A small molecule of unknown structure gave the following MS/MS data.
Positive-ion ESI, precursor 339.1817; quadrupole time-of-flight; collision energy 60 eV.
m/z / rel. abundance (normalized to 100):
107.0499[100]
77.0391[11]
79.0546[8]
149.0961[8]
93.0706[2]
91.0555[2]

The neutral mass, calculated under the [M+H]+ assumption, is 339.1817 - 1.0073 = 338.1744 Da.
Formula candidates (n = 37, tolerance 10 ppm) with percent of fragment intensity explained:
C19H22N4O2 +0.4 ppm, 100%
C12H22N10S -1.6 ppm, 100%
C19H30OS2 +1.8 ppm, 100%
C14H23ClN8 +3.0 ppm, 100%
C18H26O6 +4.4 ppm, 100%
Tie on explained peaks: C19H22N4O2 vs C18H26O6. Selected C19H22N4O2 at +0.4 ppm, RDBE 11.
Here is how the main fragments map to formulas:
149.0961 C10H13O+, loss of C9H10N4O
107.0499 C7H7O+, loss of C12H16N4O
79.0546 C6H7+, loss of C13H16N4O2
77.0391 C6H5+, loss of C13H18N4O2; phenyl
Substructure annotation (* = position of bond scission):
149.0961 *Cc1cccc(OC(C)C)c1
107.0499 *Cc1cccc(O*)c1
79.0546 *c1cccc(*)c1
77.0391 *c1cccc(*)c1
The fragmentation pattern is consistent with c1cc(CN(C)Cc2nc(-c3ccccn3)no2)cc(OC(C)C)c1, formula C19H22N4O2.
